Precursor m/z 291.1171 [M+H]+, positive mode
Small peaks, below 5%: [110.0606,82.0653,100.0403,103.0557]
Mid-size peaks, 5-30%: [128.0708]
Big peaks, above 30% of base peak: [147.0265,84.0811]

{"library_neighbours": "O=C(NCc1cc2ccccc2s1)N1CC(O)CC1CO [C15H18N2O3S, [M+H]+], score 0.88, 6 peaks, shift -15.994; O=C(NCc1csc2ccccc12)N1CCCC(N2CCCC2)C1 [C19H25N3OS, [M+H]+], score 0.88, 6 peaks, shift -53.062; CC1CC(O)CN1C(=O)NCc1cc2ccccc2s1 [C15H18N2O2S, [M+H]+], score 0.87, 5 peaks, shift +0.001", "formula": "C15H18N2O2S", "precursor_ion": "C15H19N2O2S+", "fragments": "147.0265 C9H7S+; 128.0708 C6H10NO2+; 110.0606 C6H8NO+; 84.0811 C5H10N+; 82.0653 C5H8N+", "smiles": "CC1(O)CCN(C(=O)NCc2cc3ccccc3s2)C1", "instrument": "Bruker timsTOF Pro 2", "collision_energy": "40 eV", "ccs": "169.2"}
